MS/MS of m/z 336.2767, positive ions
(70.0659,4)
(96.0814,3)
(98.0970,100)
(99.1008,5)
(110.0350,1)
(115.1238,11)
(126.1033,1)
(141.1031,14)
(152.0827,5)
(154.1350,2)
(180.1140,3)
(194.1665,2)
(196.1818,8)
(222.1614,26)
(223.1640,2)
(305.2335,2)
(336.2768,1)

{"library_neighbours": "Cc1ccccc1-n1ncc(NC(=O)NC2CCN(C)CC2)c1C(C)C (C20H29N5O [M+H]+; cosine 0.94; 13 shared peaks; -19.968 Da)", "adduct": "[M+H]+", "neutral_mass": "335.2685", "formula": "C18H33N5O", "fragments": "222.1614 C12H20N3O+, 196.1818 C11H22N3+, 152.0827 C7H10N3O+, 141.1031 C7H13N2O+, 115.1238 C6H15N2+, 98.0970 C6H12N+, 96.0814 C6H10N+, 70.0659 C4H8N+", "smiles": "CC(C)CCn1ncc(NC(=O)NC2CCN(C)CC2)c1C(C)C", "instrument": "Bruker timsTOF Pro 2", "collision_energy": "40 eV", "ccs": "191.5"}
